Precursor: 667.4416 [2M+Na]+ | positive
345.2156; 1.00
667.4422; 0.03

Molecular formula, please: C18H30N2O3
Annotate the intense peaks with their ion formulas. 345.2156 C18H30N2NaO3+
How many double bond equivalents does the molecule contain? 5
Instrument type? Bruker timsTOF Pro 2
CE: stepped 20/40/60 eV
CCS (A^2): 263.3
